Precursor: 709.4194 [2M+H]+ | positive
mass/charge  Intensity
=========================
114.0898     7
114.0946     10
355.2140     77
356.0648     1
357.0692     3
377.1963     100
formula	C20H26N4O2
rdbe	10
smiles	CC1c2ccccc2CCN1C(=O)c1cnn(CCN2CCOCC2)c1
instrument	Bruker timsTOF Pro 2
collision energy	20/40/60 eV combined
ccs	248.4
